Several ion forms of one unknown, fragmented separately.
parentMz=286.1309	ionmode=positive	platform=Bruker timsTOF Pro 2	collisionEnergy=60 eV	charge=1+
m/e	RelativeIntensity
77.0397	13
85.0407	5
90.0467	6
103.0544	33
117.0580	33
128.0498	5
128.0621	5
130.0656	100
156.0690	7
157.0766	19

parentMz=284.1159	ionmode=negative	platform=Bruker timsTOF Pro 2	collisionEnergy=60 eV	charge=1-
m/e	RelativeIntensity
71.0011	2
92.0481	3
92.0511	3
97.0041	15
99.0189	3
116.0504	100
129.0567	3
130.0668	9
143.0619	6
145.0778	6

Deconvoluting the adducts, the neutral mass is 285.1236 from 286.1309 as [M+H]+; 285.1232 from 284.1159 as [M-H]-.
1. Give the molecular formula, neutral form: C14H15N5O2
2. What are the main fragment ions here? from the [M+H]+ precursor, 157.0766 C10H9N2+; 156.0690 C10H8N2+; 130.0656 C9H8N+; 117.0580 C8H7N+; 77.0397 C6H5+
3. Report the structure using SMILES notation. O=C1NCC(C(=O)NCc2ccccc2-n2cccn2)N1
